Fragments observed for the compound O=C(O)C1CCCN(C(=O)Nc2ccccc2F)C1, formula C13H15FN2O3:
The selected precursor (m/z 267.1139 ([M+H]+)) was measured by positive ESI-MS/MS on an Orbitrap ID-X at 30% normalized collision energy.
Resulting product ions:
[56.0492]=3 <C3H6N+>
[84.0804]=100 <C5H10N+>
[94.0648]=8 <C6H8N+>
[110.0597]=4 <C6H8NO+>
[112.0753]=99 <C6H10NO+>
[128.0702]=35 <C6H10NO2+>
[130.0858]=46 <C6H12NO2+>
[138.0346]=4 <C7H5FNO+>
[156.0651]=8 <C7H10NO3+>
[221.1081]=30 <C12H14FN2O+>
[249.1029]=23 <C13H14FN2O2+>
[267.1134]=2 <C13H16FN2O3+>
